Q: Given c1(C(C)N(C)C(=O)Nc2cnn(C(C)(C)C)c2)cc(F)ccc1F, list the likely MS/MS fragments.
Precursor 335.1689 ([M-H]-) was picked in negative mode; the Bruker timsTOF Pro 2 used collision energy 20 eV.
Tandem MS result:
{138.1033=24 <C7H12N3->, 230.0957=43, 258.1411=72, 259.1002=81 <C13H12FN4O->, 273.1529=58, 287.1679=999 <C16H20FN4->, 297.1520=21 <C17H18FN4->, 300.1393=166 <C16H17FN4O->, 315.1639=203 <C17H20FN4O->}
